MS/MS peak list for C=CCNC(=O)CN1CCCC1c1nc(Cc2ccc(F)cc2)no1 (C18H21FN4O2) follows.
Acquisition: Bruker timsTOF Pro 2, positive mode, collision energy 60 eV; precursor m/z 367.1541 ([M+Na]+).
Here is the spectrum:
s (> 30 %)	82.0656
m (5–30 %)	83.0611 84.0789 94.9940 167.1191 175.0822 206.1048
w (≤ 5 %)	69.0590 70.0656 109.0408 110.0625 110.0946 167.1224 193.1053 241.0703
CCS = 251.0
